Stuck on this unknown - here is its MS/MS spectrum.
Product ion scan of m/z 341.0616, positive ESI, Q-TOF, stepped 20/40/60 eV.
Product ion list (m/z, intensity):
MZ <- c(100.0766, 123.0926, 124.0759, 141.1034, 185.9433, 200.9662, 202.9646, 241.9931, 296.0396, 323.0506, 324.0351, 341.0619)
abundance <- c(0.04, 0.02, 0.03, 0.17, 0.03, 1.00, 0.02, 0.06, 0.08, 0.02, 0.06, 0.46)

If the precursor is [M+H]+, then M = 341.0616 - 1.0073 = 340.0543 Da.
The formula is C13H17BrN4O2 (+2.5 ppm, RDBE 7).
Can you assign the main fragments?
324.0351 C13H15BrN3O2+, loss of ammonia (H3N)
296.0396 C12H15BrN3O+, loss of formamide (or NH3 + CO) (CH3NO)
241.9931 C8H9BrN3O+, loss of C5H9NO
200.9662 C6H6BrN2O+, loss of C7H12N2O
185.9433 C5H3BrN2O+, loss of C8H15N2O
141.1034 C7H13N2O+, loss of C6H5BrN2O
124.0759 C7H10NO+, loss of C6H8BrN3O
100.0766 C5H10NO+, loss of C8H8BrN3O
Possible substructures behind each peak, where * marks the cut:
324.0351 *CC1C(C(*)=O)CCCN1C(=O)c1[nH]nc(CC)c1Br
296.0396 *CC1C(*)CCCN1C(=O)c1[nH]nc(CC)c1Br
241.9931 *CCN(*)C(=O)c1[nH]nc(CC)c1Br
200.9662 *C(=O)c1[nH]nc(CC)c1Br
Result: (4aR,7aS)-1-(4-bromo-3-ethyl-1H-pyrazole-5-carbonyl)-octahydro-1H-pyrrolo[3,4-b]pyridin-5-one | C13H17BrN4O2 | CCc1n[nH]c(C(=O)N2CCCC3C(=O)NCC32)c1Br
